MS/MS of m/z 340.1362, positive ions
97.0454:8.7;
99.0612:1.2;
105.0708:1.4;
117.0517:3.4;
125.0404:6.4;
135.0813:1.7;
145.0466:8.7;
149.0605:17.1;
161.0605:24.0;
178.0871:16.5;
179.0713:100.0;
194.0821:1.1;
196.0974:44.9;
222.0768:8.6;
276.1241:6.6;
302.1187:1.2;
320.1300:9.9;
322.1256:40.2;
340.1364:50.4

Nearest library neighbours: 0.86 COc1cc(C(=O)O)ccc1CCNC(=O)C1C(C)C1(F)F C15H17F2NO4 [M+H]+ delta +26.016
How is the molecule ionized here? [M+H]+
Which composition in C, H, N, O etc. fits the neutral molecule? C17H19F2NO4
What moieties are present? carboxylic acid, amide, methoxy, benzene ring
Write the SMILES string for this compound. COc1cc(C(=O)O)ccc1CCNC(=O)C1CC2(C1)CC2(F)F
Which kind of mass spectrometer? Bruker timsTOF Pro 2
Energy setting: 20 eV
Collision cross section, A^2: 179.3
